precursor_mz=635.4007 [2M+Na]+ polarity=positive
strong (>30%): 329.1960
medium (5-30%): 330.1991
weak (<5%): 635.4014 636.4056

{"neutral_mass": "306.2056", "formula": "C16H26N4O2", "precursor_ion": "C32H52N8NaO4+", "fragments": "329.1960 C16H26N4NaO2+", "instrument": "Bruker timsTOF Pro 2", "collision_energy": "stepped 20/40/60 eV", "ccs": "255.2"}
